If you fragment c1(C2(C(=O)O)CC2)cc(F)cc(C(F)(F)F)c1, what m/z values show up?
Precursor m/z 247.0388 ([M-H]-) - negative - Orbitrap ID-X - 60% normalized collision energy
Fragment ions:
BIG PEAKS (> 30 %) | 68.995,143.011,143.030,163.017
MID-SIZE PEAKS (5–30 %) | 92.995
